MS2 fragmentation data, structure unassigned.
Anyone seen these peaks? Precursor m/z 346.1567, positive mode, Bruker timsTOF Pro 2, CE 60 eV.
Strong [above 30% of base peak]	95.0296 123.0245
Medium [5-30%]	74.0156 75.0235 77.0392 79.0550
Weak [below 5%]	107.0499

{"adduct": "[M+H]+", "formula": "C18H20FN3O3", "groups": "amide, alcohol, benzene ring, aryl fluoride", "smiles": "O=C(NCC1CC(c2nc(C3CC3)no2)CC1O)c1ccc(F)cc1"}
